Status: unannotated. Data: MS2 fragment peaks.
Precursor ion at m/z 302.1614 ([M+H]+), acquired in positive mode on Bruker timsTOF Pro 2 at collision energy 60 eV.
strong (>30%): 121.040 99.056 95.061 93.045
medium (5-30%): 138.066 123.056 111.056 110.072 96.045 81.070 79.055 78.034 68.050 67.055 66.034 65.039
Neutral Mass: 301.1539
Precursor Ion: C15H20N5O2+
Fragments: 121.040 C6H5N2O+, 95.061 C5H7N2+, 93.045 C5H5N2+
Formula: C15H19N5O2
Rdbe: 9
Groups: amide
Smiles: C1C(Cc2nnc(C)o2)CCC1NC(=O)c1ccnnc1C
